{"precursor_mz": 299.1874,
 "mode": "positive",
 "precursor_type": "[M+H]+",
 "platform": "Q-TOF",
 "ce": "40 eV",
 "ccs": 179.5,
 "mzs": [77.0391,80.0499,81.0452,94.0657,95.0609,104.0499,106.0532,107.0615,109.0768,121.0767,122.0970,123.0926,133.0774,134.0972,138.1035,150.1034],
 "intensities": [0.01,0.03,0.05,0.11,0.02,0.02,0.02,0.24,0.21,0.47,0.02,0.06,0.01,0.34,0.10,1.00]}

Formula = C17H22N4O
Smiles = Cc1ccc(NC(=O)CN2Cc3c[nH]nc3C(C)C2)cc1C
